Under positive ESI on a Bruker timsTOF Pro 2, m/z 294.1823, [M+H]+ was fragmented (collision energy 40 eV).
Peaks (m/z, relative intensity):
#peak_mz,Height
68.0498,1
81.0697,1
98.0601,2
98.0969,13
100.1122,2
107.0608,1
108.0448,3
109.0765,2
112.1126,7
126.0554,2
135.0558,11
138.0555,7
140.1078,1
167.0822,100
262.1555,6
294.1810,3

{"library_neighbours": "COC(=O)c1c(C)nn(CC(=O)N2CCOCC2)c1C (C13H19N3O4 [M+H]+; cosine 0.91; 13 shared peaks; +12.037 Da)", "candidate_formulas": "C8H23N9OS (+1.4 ppm), C15H23N3O3 (+3.7 ppm), C10H24ClN7O (+6.6 ppm); 14 CHNOPSFCl formulas within 10 ppm", "formula": "C15H23N3O3", "fragments": "167.0822 C8H11N2O2+, 135.0558 C7H7N2O+, 98.0969 C6H12N+", "smiles": "COC(=O)c1c(C)nn(CC(=O)N2CCCCC2C)c1C", "name": "methyl 3,5-dimethyl-1-[2-(2-methylpiperidin-1-yl)-2-oxoethyl]-1H-pyrazole-4-carboxylate"}
